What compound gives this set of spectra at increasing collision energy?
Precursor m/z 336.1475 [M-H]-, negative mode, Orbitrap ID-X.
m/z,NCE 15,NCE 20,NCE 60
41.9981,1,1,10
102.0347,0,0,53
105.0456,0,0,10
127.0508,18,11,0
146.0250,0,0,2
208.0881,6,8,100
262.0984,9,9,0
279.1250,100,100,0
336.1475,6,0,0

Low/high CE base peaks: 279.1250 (C16H15N4O-) / 208.0881 (C13H10N3-).
Assign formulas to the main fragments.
279.1250 C16H15N4O-; 208.0881 C13H10N3-; 127.0508 C5H7N2O2-; 102.0347 C7H4N-
What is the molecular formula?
C18H19N5O2
SMILES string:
CNC(=O)NCCC(=O)Nc1ccc(-n2ncc3ccccc32)cc1
